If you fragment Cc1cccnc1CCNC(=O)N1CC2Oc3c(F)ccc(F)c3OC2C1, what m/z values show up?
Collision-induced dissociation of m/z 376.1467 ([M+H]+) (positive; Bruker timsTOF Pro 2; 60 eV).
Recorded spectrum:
> mz 92.0500 intensity 0.161 = C6H6N+
> mz 107.0732 intensity 0.052 = C7H9N+
> mz 120.0811 intensity 1.000 = C8H10N+
> mz 157.0102 intensity 0.032 = C7H3F2O2+
> mz 163.0873 intensity 0.134
